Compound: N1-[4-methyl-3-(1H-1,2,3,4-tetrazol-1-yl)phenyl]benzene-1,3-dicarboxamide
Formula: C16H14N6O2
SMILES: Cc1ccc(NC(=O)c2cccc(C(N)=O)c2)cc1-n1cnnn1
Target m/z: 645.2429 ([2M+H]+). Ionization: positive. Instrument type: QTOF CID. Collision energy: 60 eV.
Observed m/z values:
MAJOR, over 30%: m/z 148.040 [C8H6NO2+], 278.093, 277.109
MODERATE, 5 to 30%: m/z 145.041 [C8H5N2O+], 250.096, 224.080, 120.045 [C7H6NO+], 131.060, 92.050 [C6H6N+], 182.059
MINOR, up to 5%: m/z 232.084, 103.018 [C7H3O+], 130.030 [C8H4NO+], 149.070
Collision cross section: 238.8
